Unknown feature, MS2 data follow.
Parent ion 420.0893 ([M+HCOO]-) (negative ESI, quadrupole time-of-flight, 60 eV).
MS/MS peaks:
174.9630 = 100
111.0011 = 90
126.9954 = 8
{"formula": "C16H22ClNO5S", "groups": "amide, sulfone, alcohol, benzene ring, aryl chloride", "name": "3-(3-chlorobenzenesulfonyl)-N-{[4-(hydroxymethyl)oxan-4-yl]methyl}propanamide", "smiles": "O=C(CCS(=O)(=O)c1cccc(Cl)c1)NCC1(CO)CCOCC1"}
